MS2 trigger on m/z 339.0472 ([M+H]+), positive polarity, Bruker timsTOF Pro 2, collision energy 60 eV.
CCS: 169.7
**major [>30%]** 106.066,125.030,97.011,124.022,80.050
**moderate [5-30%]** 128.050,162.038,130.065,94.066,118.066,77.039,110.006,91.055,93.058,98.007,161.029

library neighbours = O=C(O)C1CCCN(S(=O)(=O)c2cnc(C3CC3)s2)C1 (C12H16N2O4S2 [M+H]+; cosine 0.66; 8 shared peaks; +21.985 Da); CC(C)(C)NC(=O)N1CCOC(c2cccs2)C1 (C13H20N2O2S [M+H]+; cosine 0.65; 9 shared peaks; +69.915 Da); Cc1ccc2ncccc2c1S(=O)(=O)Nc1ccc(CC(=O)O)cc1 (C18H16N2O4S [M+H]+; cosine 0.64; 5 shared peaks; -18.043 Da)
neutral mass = 338.0395
formula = C14H14N2O4S2
rdbe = 9
smiles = S(=O)(=O)(Nc1cccc(CC(=O)O)c1)c1cnc(C2CC2)s1
